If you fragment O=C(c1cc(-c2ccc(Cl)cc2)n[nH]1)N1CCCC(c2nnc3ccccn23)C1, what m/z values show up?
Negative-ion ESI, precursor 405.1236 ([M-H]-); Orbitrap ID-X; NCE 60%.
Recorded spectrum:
+++ (above 30% of base peak): [177.0217 [C9H6ClN2-] / 41.9981 [CNO-]]
++ (5-30%): [135.9953]
+ (below 5%): [220.0274 / 170.0717 [C10H8N3-] / 65.0139 [C3HN2-] / 40.0188 [C2H2N-]]
